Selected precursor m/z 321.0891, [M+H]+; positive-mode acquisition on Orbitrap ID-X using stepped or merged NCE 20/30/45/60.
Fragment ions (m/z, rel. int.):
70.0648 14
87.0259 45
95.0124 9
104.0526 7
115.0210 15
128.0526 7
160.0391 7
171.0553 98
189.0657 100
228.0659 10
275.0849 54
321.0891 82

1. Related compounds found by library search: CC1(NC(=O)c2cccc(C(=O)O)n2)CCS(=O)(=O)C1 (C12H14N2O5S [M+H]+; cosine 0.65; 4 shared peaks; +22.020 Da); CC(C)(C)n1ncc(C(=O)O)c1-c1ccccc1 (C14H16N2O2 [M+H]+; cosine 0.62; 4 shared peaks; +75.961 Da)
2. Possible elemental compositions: C10H17ClN6O2S (-1.2 ppm), C14H18ClFO5 (-2.7 ppm), C15H16N2O4S (-3.9 ppm); 38 CHNOPSFCl formulas within 5 ppm
3. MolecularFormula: C15H16N2O4S
4. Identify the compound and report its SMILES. O=C1c2ccccc2C(=O)N1CC1NC(C(=O)O)C(C)(C)S1
